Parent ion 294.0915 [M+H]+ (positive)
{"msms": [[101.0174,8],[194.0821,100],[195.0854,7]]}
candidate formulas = C7H14F3N3O6 (+2.6 ppm), C13H15N3O3S (+2.8 ppm), C9H14F2N5O2P (-3.7 ppm), C12H17ClFNO4 (+4.1 ppm), C7H15ClF3N5O2 (-8.2 ppm); 43 CHNOPSFCl formulas within 10 ppm
formula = C13H15N3O3S
rdbe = 8
smiles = CCc1[nH]c(C(=O)Nc2nccs2)c(C)c1C(=O)OC
instrument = Bruker timsTOF Pro 2
collision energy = 20 eV
ccs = 168.2
